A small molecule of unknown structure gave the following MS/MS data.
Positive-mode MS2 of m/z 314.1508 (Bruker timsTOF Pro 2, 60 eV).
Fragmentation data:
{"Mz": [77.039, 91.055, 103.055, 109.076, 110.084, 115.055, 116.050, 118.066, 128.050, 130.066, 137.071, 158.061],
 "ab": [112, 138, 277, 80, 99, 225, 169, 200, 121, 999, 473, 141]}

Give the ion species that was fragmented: [M+H]+
Identify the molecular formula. C17H19N3O3
Which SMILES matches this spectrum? C(C(=O)O)C1CN(C(=O)c2c(C)nn(C)c2C)c2ccccc21
